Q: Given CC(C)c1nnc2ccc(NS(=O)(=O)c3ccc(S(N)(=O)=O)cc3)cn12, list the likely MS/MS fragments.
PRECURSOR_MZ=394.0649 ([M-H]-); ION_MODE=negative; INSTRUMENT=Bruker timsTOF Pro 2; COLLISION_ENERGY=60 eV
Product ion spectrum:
77.965 27 NO2S-
93.033 15
141.001 29 C6H5O2S-
142.066 56
156.012 75 C6H6NO2S-
159.067 16 C8H7N4-
161.082 15
167.061 14
172.006 36
175.099 61 C9H11N4-
180.070 14
223.099 44
234.090 19
235.098 76
239.129 21
249.114 88
250.121 100
251.128 45
299.060 16 C14H11N4O2S-
313.076 33 C15H13N4O2S-
Ion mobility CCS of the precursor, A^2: 200.8
